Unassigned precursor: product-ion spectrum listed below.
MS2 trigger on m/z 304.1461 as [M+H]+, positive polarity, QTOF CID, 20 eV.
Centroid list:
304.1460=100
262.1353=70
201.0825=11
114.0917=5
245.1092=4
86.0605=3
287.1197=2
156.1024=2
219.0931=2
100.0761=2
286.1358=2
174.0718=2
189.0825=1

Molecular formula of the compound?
C16H18FN3O2
What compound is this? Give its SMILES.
CC(=O)N1CCOC2CCN(c3ccc(F)cc3C#N)CC21
Compound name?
2-{4-acetyl-octahydro-2H-pyrido[4,3-b][1,4]oxazin-6-yl}-5-fluorobenzonitrile
